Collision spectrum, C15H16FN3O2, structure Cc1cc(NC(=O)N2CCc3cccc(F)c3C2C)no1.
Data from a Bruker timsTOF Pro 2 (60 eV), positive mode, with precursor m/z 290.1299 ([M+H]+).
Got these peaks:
83.0288 7
109.0450 100 C7H6F+
127.0546 11 C10H7+
128.0619 14
133.0450 13 C9H6F+
134.0529 19 C9H7F+
147.0602 7 C10H8F+
150.0715 9 C9H9FN+
CCS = 166.2
